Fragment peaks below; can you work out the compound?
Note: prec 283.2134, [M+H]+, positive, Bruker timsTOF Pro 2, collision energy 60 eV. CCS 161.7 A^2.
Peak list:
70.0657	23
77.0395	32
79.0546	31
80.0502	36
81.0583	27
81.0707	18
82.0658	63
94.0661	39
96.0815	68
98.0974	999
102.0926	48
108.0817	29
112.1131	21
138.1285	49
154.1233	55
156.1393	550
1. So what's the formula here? C14H26N4O2
2. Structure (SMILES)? Cc1nc(CN(C)CC2CCN(CC(C)O)CC2)no1
3. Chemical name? 1-[4-({methyl[(5-methyl-1,2,4-oxadiazol-3-yl)methyl]amino}methyl)piperidin-1-yl]propan-2-ol
